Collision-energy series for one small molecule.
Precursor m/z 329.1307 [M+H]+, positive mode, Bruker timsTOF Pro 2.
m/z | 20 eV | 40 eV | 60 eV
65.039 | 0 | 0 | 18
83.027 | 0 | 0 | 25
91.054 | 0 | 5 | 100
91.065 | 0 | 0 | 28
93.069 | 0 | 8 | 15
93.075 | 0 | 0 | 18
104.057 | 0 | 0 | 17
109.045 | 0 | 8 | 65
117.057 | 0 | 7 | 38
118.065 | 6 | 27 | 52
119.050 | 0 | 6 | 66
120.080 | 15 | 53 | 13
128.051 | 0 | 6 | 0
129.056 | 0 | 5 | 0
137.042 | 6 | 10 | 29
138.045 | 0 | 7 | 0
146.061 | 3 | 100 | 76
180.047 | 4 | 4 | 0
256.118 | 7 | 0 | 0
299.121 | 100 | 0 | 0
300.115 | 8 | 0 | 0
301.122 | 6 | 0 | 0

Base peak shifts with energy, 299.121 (C17H16FN2O2+) first, then 91.054 (C7H7+) at the top of the ramp.
Question: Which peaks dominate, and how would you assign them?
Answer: 299.121 C17H16FN2O2+; 146.061 C9H8NO+; 137.042 C8H6FO+; 120.080 C8H10N+; 119.050 C8H7O+; 118.065 C8H8N+; 117.057 C8H7N+; 109.045 C7H6F+
Question: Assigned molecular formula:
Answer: C18H17FN2O3
Question: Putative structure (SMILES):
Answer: O=C(NCc1cc(F)cc2c1OCOC2)N1Cc2ccccc2C1
